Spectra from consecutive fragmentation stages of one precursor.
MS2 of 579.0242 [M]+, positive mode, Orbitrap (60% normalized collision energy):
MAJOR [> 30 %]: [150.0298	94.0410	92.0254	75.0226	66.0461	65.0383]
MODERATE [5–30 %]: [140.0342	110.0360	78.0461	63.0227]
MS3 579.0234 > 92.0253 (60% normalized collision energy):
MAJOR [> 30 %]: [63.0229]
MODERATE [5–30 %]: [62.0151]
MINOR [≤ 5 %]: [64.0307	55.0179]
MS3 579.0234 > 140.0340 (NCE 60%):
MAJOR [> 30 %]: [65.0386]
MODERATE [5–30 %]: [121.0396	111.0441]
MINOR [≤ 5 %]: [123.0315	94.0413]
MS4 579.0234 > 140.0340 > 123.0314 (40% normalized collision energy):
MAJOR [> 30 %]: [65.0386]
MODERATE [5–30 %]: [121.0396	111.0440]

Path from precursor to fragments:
C20H15N6O11S2+ -(C14H11N6O10S2)-> C6H4O+
C20H15N6O11S2+ -(C14H9N5O8S2)-> C6H6NO3+ -(HO)-> C6H5NO2+
- Deduce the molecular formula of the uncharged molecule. C20H15N6O11S2+
- Candidate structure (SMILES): COc1cc([N+](=O)[O-])ccc1-[n+]1nc(-c2ccc(S(=O)(=O)O)cc2S(=O)(=O)O)nn1-c1ccc([N+](=O)[O-])cc1
- Which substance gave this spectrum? WST-8
